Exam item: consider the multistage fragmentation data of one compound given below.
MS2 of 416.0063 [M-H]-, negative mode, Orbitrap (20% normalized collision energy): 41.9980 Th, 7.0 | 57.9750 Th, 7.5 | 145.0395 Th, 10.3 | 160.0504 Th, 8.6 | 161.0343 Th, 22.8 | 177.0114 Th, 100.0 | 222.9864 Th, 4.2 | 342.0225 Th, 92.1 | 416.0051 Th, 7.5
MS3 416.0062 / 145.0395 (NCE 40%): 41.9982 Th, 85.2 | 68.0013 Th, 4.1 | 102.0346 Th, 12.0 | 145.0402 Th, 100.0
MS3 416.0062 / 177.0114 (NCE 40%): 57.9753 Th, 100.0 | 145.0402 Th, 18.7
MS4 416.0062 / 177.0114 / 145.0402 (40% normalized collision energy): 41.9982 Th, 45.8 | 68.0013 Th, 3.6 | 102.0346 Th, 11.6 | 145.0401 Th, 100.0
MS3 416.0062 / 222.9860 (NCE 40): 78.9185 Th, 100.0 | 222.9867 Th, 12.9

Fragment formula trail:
C18H15BrN3O2S-, minus C10H10BrNO gives C8H5N2OS-, minus S gives C8H5N2O-
{"formula": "C18H16BrN3O2S", "smiles": "Brc1cc(C)c(NC(=O)Cn2nc(-c3ccccc3)oc2=S)c(C)c1"}
